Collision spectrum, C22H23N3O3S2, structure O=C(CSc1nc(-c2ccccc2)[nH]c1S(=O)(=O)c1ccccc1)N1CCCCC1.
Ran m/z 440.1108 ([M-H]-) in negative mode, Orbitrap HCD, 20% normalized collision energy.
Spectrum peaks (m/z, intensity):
strong (>30%): 440.1102 [C22H22N3O3S2-] 355.0207 [C17H11N2O3S2-]
weak (<5%): 314.0181 [C15H10N2O2S2-] 214.0200 [C11H6N2OS-]
